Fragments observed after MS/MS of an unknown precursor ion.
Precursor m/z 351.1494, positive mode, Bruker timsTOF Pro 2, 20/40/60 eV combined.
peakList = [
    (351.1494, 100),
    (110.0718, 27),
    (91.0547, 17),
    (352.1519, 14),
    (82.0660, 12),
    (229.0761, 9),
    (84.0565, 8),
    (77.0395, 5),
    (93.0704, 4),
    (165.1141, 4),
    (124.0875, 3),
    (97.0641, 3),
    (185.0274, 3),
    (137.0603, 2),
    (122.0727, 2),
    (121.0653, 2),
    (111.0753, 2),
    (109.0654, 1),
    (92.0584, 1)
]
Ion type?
[M+H]+
Write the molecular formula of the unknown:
C16H22N4O3S
What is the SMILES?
c1(OC)ccc(C)cc1S(=O)(=O)N1CCC(c2nncn2C)CC1
